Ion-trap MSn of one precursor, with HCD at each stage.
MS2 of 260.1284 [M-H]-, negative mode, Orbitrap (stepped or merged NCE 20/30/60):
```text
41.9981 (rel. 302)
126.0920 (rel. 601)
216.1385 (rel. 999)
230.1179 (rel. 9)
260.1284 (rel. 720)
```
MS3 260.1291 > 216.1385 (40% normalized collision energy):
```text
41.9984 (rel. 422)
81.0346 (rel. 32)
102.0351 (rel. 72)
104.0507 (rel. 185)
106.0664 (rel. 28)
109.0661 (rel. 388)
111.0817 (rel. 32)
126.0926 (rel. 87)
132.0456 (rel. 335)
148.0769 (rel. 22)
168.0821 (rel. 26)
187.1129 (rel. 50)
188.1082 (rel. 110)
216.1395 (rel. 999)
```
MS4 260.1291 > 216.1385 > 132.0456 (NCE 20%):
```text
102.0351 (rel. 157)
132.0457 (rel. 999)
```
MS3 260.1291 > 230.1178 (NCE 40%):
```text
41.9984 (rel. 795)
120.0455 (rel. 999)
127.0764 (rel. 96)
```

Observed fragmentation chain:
C15H18NO3- -(CO2)-> C14H18NO- -(C6H12)-> C8H6NO-
C15H18NO3- -(CH2O)-> C14H16NO2-
Q: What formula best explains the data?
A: C15H19NO3
Q: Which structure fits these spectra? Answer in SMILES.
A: O=C(CCC1CCC1)NCc1ccc(C(=O)O)cc1
